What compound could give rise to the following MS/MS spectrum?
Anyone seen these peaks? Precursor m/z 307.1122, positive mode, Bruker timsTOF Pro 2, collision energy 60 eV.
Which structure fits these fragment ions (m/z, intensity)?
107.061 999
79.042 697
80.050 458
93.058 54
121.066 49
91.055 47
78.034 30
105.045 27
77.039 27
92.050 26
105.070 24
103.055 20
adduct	[M+H]+
neutral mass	306.1038
fragments	107.061 C6H7N2+; 80.050 C5H6N+; 79.042 C5H5N+
formula	C15H18N2O3S
smiles	c1(C)c(OC)ccc(S(=O)(=O)NCc2cccnc2)c1C
name	4-methoxy-2,3-dimethyl-N-[(pyridin-3-yl)methyl]benzene-1-sulfonamide
